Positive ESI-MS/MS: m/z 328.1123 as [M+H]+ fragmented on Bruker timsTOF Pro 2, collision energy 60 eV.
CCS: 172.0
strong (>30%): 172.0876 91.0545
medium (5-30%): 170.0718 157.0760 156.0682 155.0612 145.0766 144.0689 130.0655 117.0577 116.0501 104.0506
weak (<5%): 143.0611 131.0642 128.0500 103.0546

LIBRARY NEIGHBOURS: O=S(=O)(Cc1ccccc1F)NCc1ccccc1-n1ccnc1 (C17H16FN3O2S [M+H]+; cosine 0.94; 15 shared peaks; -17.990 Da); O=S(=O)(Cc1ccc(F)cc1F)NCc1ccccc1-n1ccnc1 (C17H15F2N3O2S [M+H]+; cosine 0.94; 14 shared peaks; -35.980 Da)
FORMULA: C17H17N3O2S
RDBE: 11
GROUPS: sulfonamide, benzene ring, imidazole
SMILES: O=S(=O)(Cc1ccccc1)NCc1ccccc1-n1ccnc1
NAME: N-{[2-(1H-imidazol-1-yl)phenyl]methyl}-1-phenylmethanesulfonamide
